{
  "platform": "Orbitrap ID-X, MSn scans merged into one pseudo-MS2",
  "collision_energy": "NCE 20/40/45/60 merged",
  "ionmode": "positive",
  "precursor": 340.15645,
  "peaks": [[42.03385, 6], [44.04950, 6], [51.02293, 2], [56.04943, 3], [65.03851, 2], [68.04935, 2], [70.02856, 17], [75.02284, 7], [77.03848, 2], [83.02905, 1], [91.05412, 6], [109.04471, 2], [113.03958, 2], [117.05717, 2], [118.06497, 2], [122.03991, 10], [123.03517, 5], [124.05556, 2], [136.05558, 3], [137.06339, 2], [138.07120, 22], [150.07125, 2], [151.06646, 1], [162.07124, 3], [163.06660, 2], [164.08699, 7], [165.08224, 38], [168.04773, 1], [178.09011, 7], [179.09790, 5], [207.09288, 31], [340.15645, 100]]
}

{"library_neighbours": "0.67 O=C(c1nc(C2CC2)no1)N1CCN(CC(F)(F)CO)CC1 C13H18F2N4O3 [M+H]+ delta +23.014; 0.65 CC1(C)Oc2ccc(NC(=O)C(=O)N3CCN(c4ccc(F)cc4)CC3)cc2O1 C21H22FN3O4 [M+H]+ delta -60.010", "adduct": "[M+H]+", "candidate_formulas": "C11H26N5O3PS (-0.7 ppm), C18H18FN5O (-1.1 ppm), C10H20ClF2N9 (-1.9 ppm); 20 CHNOPSFCl formulas within 5 ppm", "formula": "C18H18FN5O", "fragments": "207.09288 C11H12FN2O+; 178.09011 C10H11FN2+; 165.08224 C9H10FN2+; 164.08699 C10H11FN+; 138.07120 C8H9FN+; 122.03991 C7H5FN+; 75.02284 C6H3+; 70.02856 C3H4NO+", "smiles": "c1ccc(F)c(N2CCN(C(=O)c3ccc4nc(C)cn4n3)CC2)c1"}
